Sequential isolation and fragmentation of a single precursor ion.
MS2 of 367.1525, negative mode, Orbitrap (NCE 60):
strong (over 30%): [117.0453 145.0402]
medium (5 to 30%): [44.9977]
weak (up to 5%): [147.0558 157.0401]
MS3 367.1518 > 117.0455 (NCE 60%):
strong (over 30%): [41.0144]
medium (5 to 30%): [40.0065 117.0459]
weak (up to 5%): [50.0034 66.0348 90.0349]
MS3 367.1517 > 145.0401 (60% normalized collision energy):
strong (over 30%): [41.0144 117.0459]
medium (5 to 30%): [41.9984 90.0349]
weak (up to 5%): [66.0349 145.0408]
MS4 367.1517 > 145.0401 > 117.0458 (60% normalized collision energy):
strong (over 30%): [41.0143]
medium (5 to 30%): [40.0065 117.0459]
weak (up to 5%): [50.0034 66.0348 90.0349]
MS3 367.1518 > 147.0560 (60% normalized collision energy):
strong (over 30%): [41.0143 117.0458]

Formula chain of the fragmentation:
C18H19N6O3- -(C11H14N4O3)-> C7H5N2-
C18H19N6O3- -(C10H14N4O2)-> C8H5N2O- -(CO)-> C7H5N2-
C18H19N6O3- -(C10H12N4O2)-> C8H7N2O-
Ion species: [M-H]-
Which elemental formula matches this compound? C18H20N6O3
Elucidated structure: OC(C(=O)N1CCN(c2ncccn2)CC1)C(O)c1nc2ccccc2[nH]1
